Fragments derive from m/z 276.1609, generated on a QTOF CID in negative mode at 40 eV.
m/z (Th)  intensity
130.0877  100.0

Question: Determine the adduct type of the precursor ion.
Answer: [M-H]-
Question: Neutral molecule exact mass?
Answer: 277.1678
Question: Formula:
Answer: C16H23NO3
Question: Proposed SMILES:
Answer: CCC(C)(CC(=O)O)NC(=O)Cc1cc(C)ccc1C
